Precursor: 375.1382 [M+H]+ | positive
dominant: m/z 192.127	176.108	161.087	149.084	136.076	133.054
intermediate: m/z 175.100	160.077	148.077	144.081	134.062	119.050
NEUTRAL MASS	374.1300
FORMULA	C19H22N2O4S
FRAGMENTS	192.127 C11H16N2O+; 176.108 C11H14NO+; 149.084 C9H11NO+; 136.076 C8H10NO+; 133.054 C8H7NO+
RDBE	10
SMILES	COc1ccccc1N1CCC(NS(=O)(=O)c2ccc3c(c2)CCO3)C1
INSTRUMENT	Bruker timsTOF Pro 2
COLLISION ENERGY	40 eV
CCS	187.1
